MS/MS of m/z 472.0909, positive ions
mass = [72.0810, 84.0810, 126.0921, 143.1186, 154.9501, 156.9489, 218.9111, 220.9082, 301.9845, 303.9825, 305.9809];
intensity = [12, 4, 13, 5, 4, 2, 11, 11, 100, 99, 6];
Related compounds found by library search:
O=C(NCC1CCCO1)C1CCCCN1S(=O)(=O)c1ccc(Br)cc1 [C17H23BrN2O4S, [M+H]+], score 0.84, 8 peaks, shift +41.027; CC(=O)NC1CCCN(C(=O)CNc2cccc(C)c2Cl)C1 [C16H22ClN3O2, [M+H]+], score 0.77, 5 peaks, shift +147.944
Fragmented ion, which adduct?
[M+H]+
Molecule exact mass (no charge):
471.0827
MolecularFormula:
C19H26BrN3O4S
Top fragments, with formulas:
301.9845 C11H13BrNO2S+; 218.9111 C6H4BrO2S+; 154.9501 C6H4Br+; 143.1186 C7H15N2O+; 126.0921 C7H12NO+; 84.0810 C5H10N+; 72.0810 C4H10N+
Substructure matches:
amide, sulfonamide, benzene ring, piperidine, pyrrolidine, aryl bromide
Tentative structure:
O=C(NCCC(=O)N1CCCC1)C1CCCCN1S(=O)(=O)c1ccc(Br)cc1
Instrument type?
Bruker timsTOF Pro 2
Which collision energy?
40 eV
Collision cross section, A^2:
203.4
